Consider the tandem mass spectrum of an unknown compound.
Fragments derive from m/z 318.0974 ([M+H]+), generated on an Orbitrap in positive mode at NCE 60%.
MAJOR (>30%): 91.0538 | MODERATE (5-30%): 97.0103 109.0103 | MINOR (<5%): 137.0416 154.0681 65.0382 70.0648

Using [M+H]+, the arithmetic 318.0974 - 1.0073 gives 317.0901 Da for M.
Formula: C17H19NOS2, -2.2 ppm, RDBE 9 (one of 29 candidates at 5 ppm).
Breaking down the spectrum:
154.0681 C8H12NS+, loss of C9H8OS
137.0416 C8H9S+, loss of C9H11NOS
109.0103 C6H5S+, loss of C11H15NOS
97.0103 C5H5S+, loss of C12H15NOS
91.0538 C7H7+, loss of C10H13NOS2; benzyl/tropylium
Cleavage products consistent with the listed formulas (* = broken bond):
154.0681 *NCC1(c2ccsc2)CC1
91.0538 *Cc1ccccc1
Taken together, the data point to 2-(benzylsulfanyl)-N-{[1-(thiophen-3-yl)cyclopropyl]methyl}acetamide (C17H19NOS2; O=C(CSCc1ccccc1)NCC1(c2ccsc2)CC1).
